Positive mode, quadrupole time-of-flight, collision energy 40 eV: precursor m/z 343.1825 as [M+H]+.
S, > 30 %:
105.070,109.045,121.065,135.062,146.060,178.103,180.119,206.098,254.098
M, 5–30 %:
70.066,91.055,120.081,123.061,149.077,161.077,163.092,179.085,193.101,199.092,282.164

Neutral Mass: 342.1744
Precursor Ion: C20H24FN2O2+
Fragments: 254.098 C16H13FNO+, 146.060 C9H8NO+, 121.065 C8H9O+, 109.045 C7H6F+, 105.070 C8H9+
Diagnostic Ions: 109.045 = fluorobenzyl
Formula: C20H23FN2O2
Rdbe: 10
Groups: alcohol; urea; benzene ring; pyrrolidine; aryl fluoride
Smiles: O=C(NCc1cccc(CO)c1)N1CCCC1Cc1ccc(F)cc1
